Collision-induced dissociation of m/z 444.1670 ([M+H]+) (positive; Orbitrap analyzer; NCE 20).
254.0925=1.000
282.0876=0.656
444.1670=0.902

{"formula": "C24H21N5O4", "precursor_ion": "C24H22N5O4+", "rdbe": "17", "name": "5-{[3-(3-ETHOXYPHENYL)-1,2,4-OXADIAZOL-5-YL]METHYL}-2-(3-METHOXYPHENYL)-4H,5H-PYRAZOLO[1,5-A]PYRAZIN-4-ONE", "smiles": "CCOc1cccc(-c2noc(Cn3ccn4nc(-c5cccc(OC)c5)cc4c3=O)n2)c1"}
